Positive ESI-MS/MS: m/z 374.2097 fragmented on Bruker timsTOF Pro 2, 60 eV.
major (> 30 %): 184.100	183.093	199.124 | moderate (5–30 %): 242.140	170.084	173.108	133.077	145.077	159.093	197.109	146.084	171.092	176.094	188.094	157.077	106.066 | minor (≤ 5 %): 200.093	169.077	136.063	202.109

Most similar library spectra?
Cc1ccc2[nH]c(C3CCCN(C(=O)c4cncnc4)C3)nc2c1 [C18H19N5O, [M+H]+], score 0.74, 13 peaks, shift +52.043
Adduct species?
[M+H]+
Which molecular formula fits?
C21H23N7
Count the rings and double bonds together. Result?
14
Structure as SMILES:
Cc1ccc2[nH]c(C3CCCN(c4ncnc5c4ncn5C4CC4)C3)nc2c1
